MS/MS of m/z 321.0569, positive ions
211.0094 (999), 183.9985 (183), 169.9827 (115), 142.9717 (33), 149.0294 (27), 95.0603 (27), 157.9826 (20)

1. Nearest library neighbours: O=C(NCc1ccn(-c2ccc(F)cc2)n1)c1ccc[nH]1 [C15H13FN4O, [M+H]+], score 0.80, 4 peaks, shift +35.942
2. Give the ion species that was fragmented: [M+H]+
3. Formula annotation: C14H13ClN4OS
4. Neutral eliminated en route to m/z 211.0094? C5H6N2O
5. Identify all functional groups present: amide, benzene ring, pyrazole, thiazole, aryl chloride
6. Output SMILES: CC(=O)N(CCn1cccn1)c1nc2c(Cl)cccc2s1
7. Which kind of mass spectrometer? Orbitrap ID-X
8. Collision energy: NCE 60
